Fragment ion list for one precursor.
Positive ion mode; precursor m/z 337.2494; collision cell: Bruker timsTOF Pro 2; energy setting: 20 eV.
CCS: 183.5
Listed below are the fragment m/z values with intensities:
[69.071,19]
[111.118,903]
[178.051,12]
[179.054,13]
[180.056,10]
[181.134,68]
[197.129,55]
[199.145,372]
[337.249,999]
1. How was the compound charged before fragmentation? [M+H]+
2. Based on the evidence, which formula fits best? C19H32N2O3
3. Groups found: amide; piperidine
4. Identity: (2R,3S)-2-[1-(1-methylcycloheptanecarbonyl)piperidin-4-yl]oxolane-3-carboxamide
5. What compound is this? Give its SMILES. CC1(C(=O)N2CCC(C3OCCC3C(N)=O)CC2)CCCCCC1
